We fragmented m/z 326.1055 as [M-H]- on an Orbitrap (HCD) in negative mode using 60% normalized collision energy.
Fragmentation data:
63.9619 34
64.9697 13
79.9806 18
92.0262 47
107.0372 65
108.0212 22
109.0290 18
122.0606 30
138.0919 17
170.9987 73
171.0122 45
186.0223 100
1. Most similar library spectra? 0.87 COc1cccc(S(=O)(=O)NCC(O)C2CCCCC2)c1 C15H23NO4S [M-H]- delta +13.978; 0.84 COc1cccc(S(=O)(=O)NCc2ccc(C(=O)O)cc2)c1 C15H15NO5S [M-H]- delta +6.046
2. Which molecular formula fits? C15H21NO5S
3. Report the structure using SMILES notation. c1(S(=O)(=O)N2CCC(CCC(=O)O)CC2)cccc(OC)c1
